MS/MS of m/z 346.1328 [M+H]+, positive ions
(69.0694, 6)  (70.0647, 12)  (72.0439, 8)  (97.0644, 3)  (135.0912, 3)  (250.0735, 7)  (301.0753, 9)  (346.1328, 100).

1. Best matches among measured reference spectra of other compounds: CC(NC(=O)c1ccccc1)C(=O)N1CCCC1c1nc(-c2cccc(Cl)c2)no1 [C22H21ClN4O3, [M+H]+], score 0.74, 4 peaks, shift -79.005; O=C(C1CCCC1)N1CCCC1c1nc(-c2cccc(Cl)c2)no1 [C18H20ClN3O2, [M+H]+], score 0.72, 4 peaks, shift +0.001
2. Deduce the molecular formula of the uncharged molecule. C16H19N5O2S
3. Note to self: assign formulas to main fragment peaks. 301.0753 C14H13N4O2S+, 135.0912 C8H11N2+, 72.0439 C3H6NO+
4. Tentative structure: C1CC1c1nc(C)cc(C(=O)Nc2nc(C)c(C(=O)N(C)C)s2)n1
5. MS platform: Orbitrap ID-X
6. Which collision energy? NCE 20%
